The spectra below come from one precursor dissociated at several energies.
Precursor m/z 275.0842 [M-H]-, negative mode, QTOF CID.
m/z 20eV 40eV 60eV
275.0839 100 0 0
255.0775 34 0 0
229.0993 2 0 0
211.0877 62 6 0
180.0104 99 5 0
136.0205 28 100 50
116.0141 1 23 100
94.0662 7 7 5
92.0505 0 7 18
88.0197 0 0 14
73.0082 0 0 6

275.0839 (C14H12FN2O3-) dominates at low energy and 116.0141 (C7H2NO-) at high energy.
Fragments: 255.0775 C14H11N2O3-; 211.0877 C13H11N2O-; 180.0104 C8H3FNO3-; 136.0205 C7H3FNO-; 116.0141 C7H2NO-; 92.0505 C6H6N-; 88.0197 C6H2N-
Formula: C14H13FN2O3
Smiles: N#CC1(C(=O)Nc2ccc(C(=O)O)cc2F)CCCC1
Name: 4-(1-cyanocyclopentaneamido)-3-fluorobenzoic acid
